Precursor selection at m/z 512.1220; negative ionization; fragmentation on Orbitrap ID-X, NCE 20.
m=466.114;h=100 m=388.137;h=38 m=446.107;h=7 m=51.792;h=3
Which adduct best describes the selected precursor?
[M+HCOO]-
Anyone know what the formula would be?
C20H20F3N5O3S
Q: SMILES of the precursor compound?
CN(c1cccc(CNc2nc(Nc3ccc(O)cc3)ncc2C(F)(F)F)c1)S(C)(=O)=O
